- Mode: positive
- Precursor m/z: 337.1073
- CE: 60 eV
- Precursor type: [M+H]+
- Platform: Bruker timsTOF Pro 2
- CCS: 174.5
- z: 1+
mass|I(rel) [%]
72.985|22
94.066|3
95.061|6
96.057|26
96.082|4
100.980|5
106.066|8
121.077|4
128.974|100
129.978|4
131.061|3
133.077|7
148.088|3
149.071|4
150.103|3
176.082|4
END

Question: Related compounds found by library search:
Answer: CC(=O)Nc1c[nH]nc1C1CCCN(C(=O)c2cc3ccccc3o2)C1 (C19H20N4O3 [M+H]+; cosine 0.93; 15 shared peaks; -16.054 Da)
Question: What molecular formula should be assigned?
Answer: C15H17ClN4O3
Question: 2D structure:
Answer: CC(=O)Nc1c[nH]nc1C1CCCN(C(=O)c2ccc(Cl)o2)C1
